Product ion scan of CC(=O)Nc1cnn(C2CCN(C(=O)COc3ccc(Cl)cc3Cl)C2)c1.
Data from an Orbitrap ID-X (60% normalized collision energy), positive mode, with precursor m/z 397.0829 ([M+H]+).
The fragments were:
mz,intensity,formula
68.049,154,C4H6N+
69.057,645,C4H7N+
70.065,153,C4H8N+
82.065,73,C5H8N+
83.073,85,C5H9N+
110.060,37,C6H8NO+
111.067,999,
126.066,23,C5H8N3O+
138.066,24,C6H8N3O+
139.005,31,
146.976,34,C6H5Cl2+
174.971,75,C7H5Cl2O+
